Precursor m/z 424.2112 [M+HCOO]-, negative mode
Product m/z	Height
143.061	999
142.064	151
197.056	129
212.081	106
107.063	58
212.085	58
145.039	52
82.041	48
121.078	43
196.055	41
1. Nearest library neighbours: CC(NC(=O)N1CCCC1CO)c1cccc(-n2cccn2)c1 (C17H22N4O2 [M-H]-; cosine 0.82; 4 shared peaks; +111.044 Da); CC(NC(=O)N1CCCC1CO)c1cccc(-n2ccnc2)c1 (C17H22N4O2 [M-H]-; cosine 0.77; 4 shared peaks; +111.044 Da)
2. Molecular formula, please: C20H25N7O
3. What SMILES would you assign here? CC(NC(=O)N1CCC(c2nncn2C)CC1)c1ccc(-n2cccn2)cc1
4. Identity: 4-(4-methyl-4H-1,2,4-triazol-3-yl)-N-{1-[4-(1H-pyrazol-1-yl)phenyl]ethyl}piperidine-1-carboxamide
5. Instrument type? Bruker timsTOF Pro 2
6. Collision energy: 60 eV
7. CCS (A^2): 205.0
